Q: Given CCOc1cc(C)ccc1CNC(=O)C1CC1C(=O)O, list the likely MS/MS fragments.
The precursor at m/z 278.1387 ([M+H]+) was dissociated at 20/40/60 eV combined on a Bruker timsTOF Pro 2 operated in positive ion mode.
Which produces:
77.0398,"160"
79.0553,"141"
91.0547,"62"
93.0708,"45"
103.0550,"89"
105.0707,"582"
113.0239,"28"
121.0656,"145"
121.1019,"133"
149.0965,"999"
